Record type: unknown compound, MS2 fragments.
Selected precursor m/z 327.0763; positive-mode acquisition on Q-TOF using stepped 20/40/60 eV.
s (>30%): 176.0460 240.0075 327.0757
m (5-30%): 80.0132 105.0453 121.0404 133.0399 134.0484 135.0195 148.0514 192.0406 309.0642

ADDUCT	[M+H]+
FORMULA	C12H14N4O5S
SMILES	Cn1c(=O)[nH]c(=O)c2cc(S(=O)(=O)N3CC(C)(O)C3)cnc21
